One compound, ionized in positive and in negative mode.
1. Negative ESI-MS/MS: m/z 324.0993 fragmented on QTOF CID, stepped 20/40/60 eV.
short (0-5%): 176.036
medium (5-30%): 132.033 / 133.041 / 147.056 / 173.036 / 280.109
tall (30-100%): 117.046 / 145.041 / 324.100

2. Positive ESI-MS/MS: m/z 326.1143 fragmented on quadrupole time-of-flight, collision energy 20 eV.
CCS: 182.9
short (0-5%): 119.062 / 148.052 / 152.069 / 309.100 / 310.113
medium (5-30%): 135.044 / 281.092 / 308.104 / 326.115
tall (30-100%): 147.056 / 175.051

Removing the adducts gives 325.1066 from 324.0993 as [M-H]-; 325.1070 from 326.1143 as [M+H]+.
Q: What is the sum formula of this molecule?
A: C17H15N3O4
Q: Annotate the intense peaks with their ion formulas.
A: from the [M+H]+ precursor, 308.104 C17H14N3O3+; 175.051 C9H7N2O2+; 147.056 C8H7N2O+; 135.044 C8H7O2+
Q: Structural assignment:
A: O=C(Cn1c(=O)[nH]c2ccccc21)NCc1ccc(C(=O)O)cc1
